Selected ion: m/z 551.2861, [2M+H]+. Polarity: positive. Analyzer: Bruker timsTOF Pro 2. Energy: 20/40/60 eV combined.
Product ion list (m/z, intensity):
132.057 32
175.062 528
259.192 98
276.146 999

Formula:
C13H17N5O2
What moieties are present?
urea; pyridine; morpholine
Inferred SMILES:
n1nc2ccccn2c1CNC(=O)N1CCOCC1C
